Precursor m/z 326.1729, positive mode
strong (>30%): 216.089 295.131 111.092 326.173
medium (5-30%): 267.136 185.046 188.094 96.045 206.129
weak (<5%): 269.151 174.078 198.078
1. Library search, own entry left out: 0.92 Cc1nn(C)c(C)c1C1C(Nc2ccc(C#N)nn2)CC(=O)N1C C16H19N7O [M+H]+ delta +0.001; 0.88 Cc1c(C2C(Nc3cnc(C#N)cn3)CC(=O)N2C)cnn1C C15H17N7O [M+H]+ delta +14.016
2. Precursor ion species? [M+H]+
3. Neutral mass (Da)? 325.1651
4. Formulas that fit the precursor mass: C18H22F3NO (+0.8 ppm), C16H19N7O (+1.6 ppm), C18H25F2NS (-6.0 ppm), C13H23N7OS (-8.8 ppm); 33 CHNOPSFCl formulas within 10 ppm
5. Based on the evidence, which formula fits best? C16H19N7O
6. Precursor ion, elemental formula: C16H20N7O+
7. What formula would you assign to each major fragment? 295.131 C15H15N6O+, 216.089 C10H10N5O+, 111.092 C6H11N2+
8. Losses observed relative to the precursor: CH5N (methylamine) to 295.131
9. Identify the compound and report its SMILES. Cc1nn(C)c(C)c1C1C(Nc2cnc(C#N)cn2)CC(=O)N1C
10. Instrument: Bruker timsTOF Pro 2
11. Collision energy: 20 eV
12. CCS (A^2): 181.9
